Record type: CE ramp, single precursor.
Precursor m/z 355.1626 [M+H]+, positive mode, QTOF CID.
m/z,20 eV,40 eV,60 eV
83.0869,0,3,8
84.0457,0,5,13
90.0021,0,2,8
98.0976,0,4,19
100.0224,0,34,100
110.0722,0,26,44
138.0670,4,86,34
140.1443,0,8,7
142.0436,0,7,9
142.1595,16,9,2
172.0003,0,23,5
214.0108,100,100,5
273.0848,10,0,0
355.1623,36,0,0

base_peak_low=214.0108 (C7H8N3OS2+); base_peak_high=100.0224 (C4H6NS+)
- Assigned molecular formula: C16H26N4OS2
- Which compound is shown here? N-cyclohexyl-2-{[5-(cyclopropylamino)-1,3,4-thiadiazol-2-yl]sulfanyl}-N-(propan-2-yl)acetamide
- Structure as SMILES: CC(C)N(C(=O)CSc1nnc(NC2CC2)s1)C1CCCCC1
